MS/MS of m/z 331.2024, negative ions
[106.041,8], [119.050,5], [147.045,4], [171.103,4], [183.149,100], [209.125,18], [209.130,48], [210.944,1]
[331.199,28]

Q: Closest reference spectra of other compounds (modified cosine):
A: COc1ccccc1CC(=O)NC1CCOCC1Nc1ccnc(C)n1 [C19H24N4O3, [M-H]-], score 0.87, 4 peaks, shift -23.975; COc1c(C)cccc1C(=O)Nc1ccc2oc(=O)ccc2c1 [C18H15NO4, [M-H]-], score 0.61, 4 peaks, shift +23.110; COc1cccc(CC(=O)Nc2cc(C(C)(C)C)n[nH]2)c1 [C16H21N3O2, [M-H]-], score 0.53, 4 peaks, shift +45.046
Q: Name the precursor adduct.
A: [M-H]-
Q: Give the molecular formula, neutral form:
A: C19H28N2O3
Q: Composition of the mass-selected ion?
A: C19H27N2O3-
Q: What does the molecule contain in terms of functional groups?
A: amide; methoxy; benzene ring
Q: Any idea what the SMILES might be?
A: CCCNC(=O)C1(NC(=O)Cc2ccccc2OC)CCCCC1
Q: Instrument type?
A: Bruker timsTOF Pro 2
Q: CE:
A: 20 eV
Q: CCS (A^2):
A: 180.5
